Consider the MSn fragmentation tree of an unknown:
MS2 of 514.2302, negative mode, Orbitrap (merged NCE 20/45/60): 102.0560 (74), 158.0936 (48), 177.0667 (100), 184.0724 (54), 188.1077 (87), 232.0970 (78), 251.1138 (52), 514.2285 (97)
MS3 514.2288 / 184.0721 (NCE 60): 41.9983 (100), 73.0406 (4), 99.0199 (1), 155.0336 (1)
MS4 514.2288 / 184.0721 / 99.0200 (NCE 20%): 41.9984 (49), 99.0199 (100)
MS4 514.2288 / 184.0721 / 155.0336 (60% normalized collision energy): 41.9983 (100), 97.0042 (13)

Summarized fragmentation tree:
C25H32N5O7-, minus C18H22N2O4 gives C7H10N3O3-, minus C4H7NO gives C3H3N2O2-
C25H32N5O7-, minus C18H22N2O4 gives C7H10N3O3-, minus C2H5 gives C5H5N3O3-
Selected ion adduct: [M-H]-
Composition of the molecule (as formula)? C25H33N5O7
Structure, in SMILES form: CCC(NC(=O)CC(NC(=O)C(CO)NC(=O)C(CC)NC(=O)c1ccc[nH]1)c1ccccc1)C(=O)O
Name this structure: Asterinin D
